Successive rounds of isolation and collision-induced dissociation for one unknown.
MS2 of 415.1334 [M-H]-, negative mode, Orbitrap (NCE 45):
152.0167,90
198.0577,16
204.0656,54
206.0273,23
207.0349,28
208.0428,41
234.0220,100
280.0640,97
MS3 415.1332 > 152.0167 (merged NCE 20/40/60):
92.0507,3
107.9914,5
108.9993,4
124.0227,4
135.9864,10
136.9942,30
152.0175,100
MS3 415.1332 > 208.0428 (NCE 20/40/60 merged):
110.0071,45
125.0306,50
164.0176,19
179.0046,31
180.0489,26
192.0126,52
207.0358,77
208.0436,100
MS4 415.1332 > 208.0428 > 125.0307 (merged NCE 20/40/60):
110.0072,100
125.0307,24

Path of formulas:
C21H23N2O5S- -(C14H17NO4)-> C7H6NOS-
C21H23N2O5S- -(C11H13NO3)-> C10H10NO2S- -(C4H3O2)-> C6H7NS-
1. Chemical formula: C21H24N2O5S
2. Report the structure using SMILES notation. CCOC(=O)c1cc(CC)sc1NC(=O)C1CC(=O)N(c2ccc(OC)cc2)C1
